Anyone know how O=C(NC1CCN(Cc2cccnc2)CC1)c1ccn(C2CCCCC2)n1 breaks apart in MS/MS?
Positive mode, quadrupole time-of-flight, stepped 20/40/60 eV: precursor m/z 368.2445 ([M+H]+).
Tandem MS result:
> 30 %	82.0649,92.0495,94.0652,368.2453
5–30 %	95.0239,175.1230,193.1090,275.1867,286.1667
≤ 5 %	65.0380,177.1032,186.0659
CCS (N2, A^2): 191.3
